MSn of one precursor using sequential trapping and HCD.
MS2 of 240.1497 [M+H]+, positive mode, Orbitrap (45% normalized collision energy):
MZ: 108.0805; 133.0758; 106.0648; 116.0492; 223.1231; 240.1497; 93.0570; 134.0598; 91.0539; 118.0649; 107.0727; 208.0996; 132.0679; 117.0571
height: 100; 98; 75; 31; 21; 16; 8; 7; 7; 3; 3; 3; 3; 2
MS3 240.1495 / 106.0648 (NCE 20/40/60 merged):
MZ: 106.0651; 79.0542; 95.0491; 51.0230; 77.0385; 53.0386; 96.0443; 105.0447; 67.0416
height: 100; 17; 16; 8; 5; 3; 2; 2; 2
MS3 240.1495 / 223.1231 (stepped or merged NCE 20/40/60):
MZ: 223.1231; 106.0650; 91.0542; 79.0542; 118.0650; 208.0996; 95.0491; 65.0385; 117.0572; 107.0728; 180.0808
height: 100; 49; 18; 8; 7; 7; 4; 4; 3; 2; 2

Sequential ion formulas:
C15H18N3+, minus C8H10N2 gives C7H8N+
C15H18N3+, minus H3N gives C15H15N2+
formula: C15H17N3
class: Toluenes
name: 1,3-Di-o-tolylguanidine
smiles: Cc1ccccc1N=C(N)Nc1ccccc1C
